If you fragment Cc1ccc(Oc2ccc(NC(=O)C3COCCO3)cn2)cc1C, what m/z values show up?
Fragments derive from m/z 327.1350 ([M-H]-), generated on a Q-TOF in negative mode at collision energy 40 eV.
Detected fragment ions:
MAJOR [over 30%]: [108.034 213.104]
MODERATE [5 to 30%]: [68.997 121.065 135.019 265.099 283.107 327.134]
